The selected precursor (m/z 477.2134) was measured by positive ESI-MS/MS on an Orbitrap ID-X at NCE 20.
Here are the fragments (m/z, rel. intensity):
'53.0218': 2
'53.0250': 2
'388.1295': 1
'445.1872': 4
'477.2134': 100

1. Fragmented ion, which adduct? [M+H]+
2. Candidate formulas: C26H28N4O5 (+0.3 ppm), C17H38FN4O4PS2 (+1.1 ppm), C29H33ClN2S (+1.7 ppm), C14H31F3N10OS2 (-3.1 ppm); 116 CHNOPSFCl formulas within 5 ppm
3. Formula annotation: C26H28N4O5
4. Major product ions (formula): 445.1872 C25H25N4O4+
5. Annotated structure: COCCCNC(=O)c1cc(-c2ccc(OC)c(OC)c2)nc2n[nH]c(-c3ccc(OC)cc3)c12
